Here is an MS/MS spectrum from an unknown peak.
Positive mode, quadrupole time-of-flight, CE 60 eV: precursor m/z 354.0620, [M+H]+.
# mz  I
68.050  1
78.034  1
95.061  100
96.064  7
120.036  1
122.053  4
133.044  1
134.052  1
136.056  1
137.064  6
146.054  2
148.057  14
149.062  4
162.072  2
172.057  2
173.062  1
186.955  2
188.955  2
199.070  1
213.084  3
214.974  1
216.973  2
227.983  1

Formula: C15H17BrFN3O
Smiles: Cc1cc(CN2CCOC(c3ccc(F)c(Br)c3)C2)n[nH]1
